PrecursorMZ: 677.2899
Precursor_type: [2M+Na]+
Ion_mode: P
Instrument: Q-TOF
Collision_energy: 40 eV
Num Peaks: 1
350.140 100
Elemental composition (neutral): C17H18FN5O
